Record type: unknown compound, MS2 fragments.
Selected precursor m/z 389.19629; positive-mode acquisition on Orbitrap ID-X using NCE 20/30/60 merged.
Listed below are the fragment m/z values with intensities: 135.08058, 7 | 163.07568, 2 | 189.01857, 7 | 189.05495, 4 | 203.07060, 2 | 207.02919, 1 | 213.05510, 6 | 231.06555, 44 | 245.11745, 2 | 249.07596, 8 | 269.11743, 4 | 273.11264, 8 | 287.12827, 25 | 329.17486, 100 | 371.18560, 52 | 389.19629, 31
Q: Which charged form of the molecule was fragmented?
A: [M+H]+
Q: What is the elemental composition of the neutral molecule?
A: C22H28O6
Q: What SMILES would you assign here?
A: CCCC(CC(=O)O)c1c2c(c(O)c3c1OC(C)C(C)C3=O)C=CC(C)(C)O2
Q: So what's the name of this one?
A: Isoapetalic acid
Q: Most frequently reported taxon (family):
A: Calophyllaceae
